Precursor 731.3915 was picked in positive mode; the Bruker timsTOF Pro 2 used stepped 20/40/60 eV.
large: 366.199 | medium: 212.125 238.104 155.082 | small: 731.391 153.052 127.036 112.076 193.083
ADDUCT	[2M+H]+
FORMULA	C19H25F2N3O2
SMILES	Fc1cc(F)cc(CC2CCN(C(=O)NCC3(C)CCC(=O)N3)CC2)c1
